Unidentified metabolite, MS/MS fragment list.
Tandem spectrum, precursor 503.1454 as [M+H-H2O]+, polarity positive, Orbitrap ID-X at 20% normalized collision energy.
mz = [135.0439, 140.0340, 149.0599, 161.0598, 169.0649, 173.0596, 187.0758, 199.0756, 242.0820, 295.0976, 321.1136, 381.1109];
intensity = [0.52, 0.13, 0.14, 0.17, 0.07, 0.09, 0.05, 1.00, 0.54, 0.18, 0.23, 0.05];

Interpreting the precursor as [M+H-H2O]+ gives M = 503.1454 + 17.0033, i.e. 520.1487 Da.
Against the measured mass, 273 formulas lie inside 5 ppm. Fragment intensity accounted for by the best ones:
C23H21ClN10O3 0.0 ppm, 100%
C20H24N8O7S -0.3 ppm, 100%
C27H24N2O9 +1.0 ppm, 100%
Candidate C27H24N2O9 preferred (+1.0 ppm, RDBE 17); candidates such as C23H21ClN10O3 achieve the same coverage only with more heteroatom kinds.
Assign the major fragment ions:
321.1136 C20H17O4+, loss of C7H6N2O4
295.0976 C18H15O4+, loss of C9H8N2O4
242.0820 C14H12NO3+, loss of C13H11NO5
199.0756 C13H11O2+, loss of C14H12N2O6
173.0596 C11H9O2+, loss of C16H14N2O6
161.0598 C10H9O2+, loss of C17H14N2O6
149.0599 C9H9O2+, loss of C18H14N2O6
140.0340 C6H6NO3+, loss of C21H17NO5
135.0439 C8H7O2+, loss of C19H16N2O6
Which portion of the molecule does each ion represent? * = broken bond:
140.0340 *Oc1ccc([N+](=O)[O-])cc1
Structure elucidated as O=C(Oc1ccc([N+](=O)[O-])cc1)N1CCC(C(O)(c2ccc3c(c2)OCO3)c2ccc3c(c2)OCO3)CC1; its formula is C27H24N2O9.
Compound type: Organoheterocyclic compounds > Benzodioxoles
